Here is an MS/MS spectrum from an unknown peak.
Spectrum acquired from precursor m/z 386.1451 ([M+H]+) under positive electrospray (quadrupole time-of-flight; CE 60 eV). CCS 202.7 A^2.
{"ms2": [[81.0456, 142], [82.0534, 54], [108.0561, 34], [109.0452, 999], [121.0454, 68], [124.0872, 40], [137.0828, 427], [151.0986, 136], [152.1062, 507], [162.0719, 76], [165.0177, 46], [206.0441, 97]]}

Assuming [M+H]+, what neutral mass results? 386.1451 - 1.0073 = 385.1378 Da.
105 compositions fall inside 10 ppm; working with C19H20FN5OS (+1.5 ppm; RDBE 12).
With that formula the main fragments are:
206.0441 C11H9FNS+, loss of C8H12N4O
124.0872 C6H10N3+, loss of C13H11FN2OS
109.0452 C7H6F+, loss of C12H15N5OS; fluorobenzyl
108.0561 C5H6N3+, loss of C14H15FN2OS
These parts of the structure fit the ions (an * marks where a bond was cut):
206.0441 *c1sc(Cc2ccc(F)cc2)nc1C
124.0872 *c1ccnc(N(C)C)n1
109.0452 *Cc1ccc(F)cc1
All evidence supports C19H20FN5OS with the connectivity Cc1nc(Cc2ccc(F)cc2)sc1C(=O)NCc1ccnc(N(C)C)n1.
